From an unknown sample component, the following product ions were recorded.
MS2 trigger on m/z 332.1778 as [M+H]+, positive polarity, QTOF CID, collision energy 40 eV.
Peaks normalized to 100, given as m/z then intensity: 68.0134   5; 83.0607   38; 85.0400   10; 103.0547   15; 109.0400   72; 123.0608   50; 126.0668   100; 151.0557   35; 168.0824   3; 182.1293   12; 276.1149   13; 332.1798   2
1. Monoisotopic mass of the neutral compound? 331.1696
2. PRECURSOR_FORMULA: C18H23FN3O2+
3. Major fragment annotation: 276.1149 C14H15FN3O2+; 182.1293 C9H16N3O+; 151.0557 C9H8FO+; 123.0608 C8H8F+; 109.0400 C5H5N2O+; 103.0547 C8H7+; 83.0607 C4H7N2+
4. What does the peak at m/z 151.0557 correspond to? C9H8FO+
5. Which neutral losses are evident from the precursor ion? C4H8 (butene) to 276.1149
6. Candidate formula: C18H22FN3O2
7. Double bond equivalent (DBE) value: 9
8. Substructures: amide; benzene ring; pyrazole; aryl fluoride
9. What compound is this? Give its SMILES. Cc1c(C(=O)NC2c3cccc(F)c3OC2C)cnn1CC(C)C
10. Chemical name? N-(7-fluoro-2-methyl-2,3-dihydro-1-benzofuran-3-yl)-5-methyl-1-(2-methylpropyl)-1H-pyrazole-4-carboxamide
